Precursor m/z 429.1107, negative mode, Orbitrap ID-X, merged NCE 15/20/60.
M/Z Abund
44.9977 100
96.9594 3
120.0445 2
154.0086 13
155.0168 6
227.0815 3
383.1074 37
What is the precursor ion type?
[M+HCOO]-
Elemental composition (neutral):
C20H20N2O4S
Ion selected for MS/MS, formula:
C21H21N2O6S-
Peak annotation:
383.1074 C20H19N2O4S-; 155.0168 C7H7O2S-; 154.0086 C7H6O2S-
Losses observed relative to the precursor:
CH2O2 (formic acid from the adduct) to 383.1074
Anyone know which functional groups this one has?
amide, aniline nitrogen, sulfonamide, benzene ring, furan
Structure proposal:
Cc1ccc(S(=O)(=O)N(C)c2ccc(C(=O)NCc3ccco3)cc2)cc1
